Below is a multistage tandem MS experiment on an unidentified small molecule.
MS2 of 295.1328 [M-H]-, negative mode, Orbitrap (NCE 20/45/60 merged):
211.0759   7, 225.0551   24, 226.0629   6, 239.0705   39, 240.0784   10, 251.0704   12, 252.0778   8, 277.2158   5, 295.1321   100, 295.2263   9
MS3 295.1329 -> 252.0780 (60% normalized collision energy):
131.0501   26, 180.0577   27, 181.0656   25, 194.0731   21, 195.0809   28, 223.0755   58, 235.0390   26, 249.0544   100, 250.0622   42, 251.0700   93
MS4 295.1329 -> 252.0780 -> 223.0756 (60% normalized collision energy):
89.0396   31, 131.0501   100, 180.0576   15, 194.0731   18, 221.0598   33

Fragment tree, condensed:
C19H19O3- -(C3H7)-> C16H12O3- -(CHO)-> C15H11O2-
FORMULA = C19H20O3
CLASS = Organoheterocyclic compounds > Benzofurans > Dibenzofurans
SMILES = CC(C)=CCc1c(O)cc2oc3cc(C)cc(O)c3c2c1C
